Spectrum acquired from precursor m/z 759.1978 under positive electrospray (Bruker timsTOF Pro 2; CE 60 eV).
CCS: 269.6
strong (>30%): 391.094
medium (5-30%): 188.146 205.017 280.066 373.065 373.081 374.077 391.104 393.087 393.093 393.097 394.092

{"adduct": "[2M+Na]+", "formula": "C19H17ClN4O2", "rdbe": "13", "smiles": "CN(CC(=O)Nc1ccccc1)C(=O)c1cnn(-c2cccc(Cl)c2)c1"}
